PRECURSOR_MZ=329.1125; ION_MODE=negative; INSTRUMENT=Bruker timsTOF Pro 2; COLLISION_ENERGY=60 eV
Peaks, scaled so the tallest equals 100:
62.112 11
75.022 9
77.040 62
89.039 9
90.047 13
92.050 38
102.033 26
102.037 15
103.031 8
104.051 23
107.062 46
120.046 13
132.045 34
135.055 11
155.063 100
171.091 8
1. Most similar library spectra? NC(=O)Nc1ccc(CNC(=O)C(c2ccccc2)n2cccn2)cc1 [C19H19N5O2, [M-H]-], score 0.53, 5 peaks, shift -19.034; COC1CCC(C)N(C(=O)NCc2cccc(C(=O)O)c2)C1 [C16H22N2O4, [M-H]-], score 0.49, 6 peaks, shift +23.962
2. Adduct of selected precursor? [M-H]-
3. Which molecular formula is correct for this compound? C15H17F3N2O3
4. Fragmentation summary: 155.063 C7H8FN2O-, 132.045 C8H6NO-, 107.062 C6H7N2-, 92.050 C6H6N-, 77.040 C6H5-
5. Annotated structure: O=C(O)c1cccc(CNC(=O)N2CCCC(C(F)(F)F)C2)c1
6. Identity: 3-({[(3S)-3-(trifluoromethyl)piperidine-1-carbonyl]amino}methyl)benzoic acid
